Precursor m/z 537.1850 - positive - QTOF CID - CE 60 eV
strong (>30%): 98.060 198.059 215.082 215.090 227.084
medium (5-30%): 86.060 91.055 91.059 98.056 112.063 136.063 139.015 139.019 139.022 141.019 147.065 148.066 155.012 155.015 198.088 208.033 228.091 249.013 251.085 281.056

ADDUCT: [2M+H]+
FORMULA: C12H16N2O3S
SMILES: Cc1ccc(S(=O)(=O)N2CCNC(=O)CC2)cc1
NAME: 1-(4-methylbenzenesulfonyl)-1,4-diazepan-5-one
